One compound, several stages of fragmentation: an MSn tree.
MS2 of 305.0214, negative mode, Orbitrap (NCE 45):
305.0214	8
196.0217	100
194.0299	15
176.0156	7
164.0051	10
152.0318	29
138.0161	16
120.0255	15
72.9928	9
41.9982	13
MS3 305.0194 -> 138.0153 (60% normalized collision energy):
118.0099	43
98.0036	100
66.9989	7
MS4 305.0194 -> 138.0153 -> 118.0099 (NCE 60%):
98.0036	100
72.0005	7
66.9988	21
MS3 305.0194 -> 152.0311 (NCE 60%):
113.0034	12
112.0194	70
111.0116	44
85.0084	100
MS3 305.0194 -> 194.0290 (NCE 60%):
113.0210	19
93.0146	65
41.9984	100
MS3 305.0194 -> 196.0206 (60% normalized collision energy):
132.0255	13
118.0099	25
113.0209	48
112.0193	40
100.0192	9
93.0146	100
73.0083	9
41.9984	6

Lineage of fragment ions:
C14H7F2N2O2S- -(C7H5NO2S)-> C7H2F2N- -(FH)-> C7HFN-
Q: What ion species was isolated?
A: [M-H]-
Q: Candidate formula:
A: C14H8F2N2O2S
Q: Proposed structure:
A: O=C(Nc1cc(-c2cccs2)no1)c1cc(F)cc(F)c1
Q: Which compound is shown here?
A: 3,5-DIFLUORO-N-[3-(THIOPHEN-2-YL)-1,2-OXAZOL-5-YL]BENZAMIDE
